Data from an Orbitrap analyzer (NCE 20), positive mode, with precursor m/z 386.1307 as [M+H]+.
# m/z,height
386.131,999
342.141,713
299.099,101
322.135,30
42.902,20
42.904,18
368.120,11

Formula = C20H17F2N3O3
Name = Sarafloxacin
Smiles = O=C(O)c1cn(-c2ccc(F)cc2)c2cc(N3CCNCC3)c(F)cc2c1=O
